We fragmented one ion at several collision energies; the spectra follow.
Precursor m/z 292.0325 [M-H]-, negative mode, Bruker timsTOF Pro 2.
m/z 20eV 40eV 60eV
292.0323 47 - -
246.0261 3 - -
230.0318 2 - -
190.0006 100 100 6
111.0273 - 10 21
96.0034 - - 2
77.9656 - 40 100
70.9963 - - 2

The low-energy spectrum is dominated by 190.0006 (C6H8NO2S2-), the high-energy spectrum by 77.9656 (NO2S-).
{"fragments": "190.0006 C6H8NO2S2-; 111.0273 C6H7S-; 77.9656 NO2S-", "formula": "C10H15NO5S2", "smiles": "Cc1cc(S(=O)(=O)NCC(C)(O)C(=O)O)sc1C"}
